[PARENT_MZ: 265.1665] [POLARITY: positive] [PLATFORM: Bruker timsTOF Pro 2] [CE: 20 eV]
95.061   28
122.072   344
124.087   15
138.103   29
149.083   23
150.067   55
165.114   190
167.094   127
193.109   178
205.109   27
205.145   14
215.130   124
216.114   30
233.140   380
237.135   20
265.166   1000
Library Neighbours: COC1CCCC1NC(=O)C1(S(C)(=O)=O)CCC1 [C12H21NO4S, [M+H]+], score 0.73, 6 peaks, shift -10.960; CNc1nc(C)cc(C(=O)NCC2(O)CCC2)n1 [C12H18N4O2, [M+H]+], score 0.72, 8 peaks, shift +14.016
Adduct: [M+H]+
Formula: C13H20N4O2
Neutral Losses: CH4O (methanol) to 233.140
Smiles: CNc1nc(C)cc(C(=O)NC2CCC2COC)n1
Name: N-[(1R,2S)-2-(methoxymethyl)cyclobutyl]-6-methyl-2-(methylamino)pyrimidine-4-carboxamide
